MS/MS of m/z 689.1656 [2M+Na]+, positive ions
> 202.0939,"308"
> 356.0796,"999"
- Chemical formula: C16H16ClN3O3
- Instrument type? Bruker timsTOF Pro 2
- CE: 60 eV
- CCS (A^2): 244.8
